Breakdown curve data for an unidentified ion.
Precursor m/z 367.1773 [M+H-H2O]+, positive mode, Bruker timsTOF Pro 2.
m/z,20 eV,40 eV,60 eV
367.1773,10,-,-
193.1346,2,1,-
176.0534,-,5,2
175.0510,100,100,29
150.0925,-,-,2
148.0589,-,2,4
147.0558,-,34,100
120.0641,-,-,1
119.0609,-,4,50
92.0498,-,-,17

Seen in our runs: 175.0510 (C9H7N2O2+) tops the low-energy scan, 147.0558 (C8H7N2O+) tops the high-energy scan.
{"formula": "C20H24N4O4", "smiles": "[nH]1c(CC)c(C(=O)OC)c(C)c1C(=O)Nc1cccc(N2CCCNC2=O)c1"}
